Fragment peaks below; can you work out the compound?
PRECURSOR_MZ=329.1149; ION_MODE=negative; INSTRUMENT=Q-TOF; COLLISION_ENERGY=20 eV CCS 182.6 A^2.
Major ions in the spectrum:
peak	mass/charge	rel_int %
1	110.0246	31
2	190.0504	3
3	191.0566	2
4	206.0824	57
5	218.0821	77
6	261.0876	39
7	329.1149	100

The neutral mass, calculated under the [M-H]- assumption, is 329.1149 + 1.0073 = 330.1222 Da.
Formula: C17H18N2O5, +1.8 ppm, RDBE 10 (one of 65 candidates at 10 ppm).
Here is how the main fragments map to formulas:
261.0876 C13H13N2O4-, loss of C4H4O
218.0821 C12H12NO3-, loss of C5H5NO2
206.0824 C11H12NO3-, loss of C6H5NO2
110.0246 C5H4NO2-, loss of C12H13NO3
The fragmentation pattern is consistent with COC(=O)c1ccc(CNC(=O)CCNC(=O)c2ccco2)cc1, formula C17H18N2O5.
